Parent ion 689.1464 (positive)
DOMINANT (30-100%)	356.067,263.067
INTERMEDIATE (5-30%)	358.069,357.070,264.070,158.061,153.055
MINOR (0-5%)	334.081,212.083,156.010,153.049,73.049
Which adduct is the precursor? [2M+Na]+. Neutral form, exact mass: 333.0783. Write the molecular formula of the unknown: C15H15N3O4S. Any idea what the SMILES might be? CCS(=O)(=O)Cc1noc(-c2cc(-c3ccc(C)cc3)no2)n1. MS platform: Bruker timsTOF Pro 2. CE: 60 eV. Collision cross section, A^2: 253.7.
